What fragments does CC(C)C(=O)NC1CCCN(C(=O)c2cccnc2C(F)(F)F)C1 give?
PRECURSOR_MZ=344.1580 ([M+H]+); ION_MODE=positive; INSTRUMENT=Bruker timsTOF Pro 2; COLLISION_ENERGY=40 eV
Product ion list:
84.0811 4 C5H10N+
146.0219 10 C6H3F3N+
154.1231 3 C9H16NO+
174.0170 100 C7H3F3NO+
183.0375 8
209.0526 3 C10H7F2N2O+
237.0839 15 C12H11F2N2O+
257.0899 21 C12H12F3N2O+
CCS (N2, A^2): 170.4
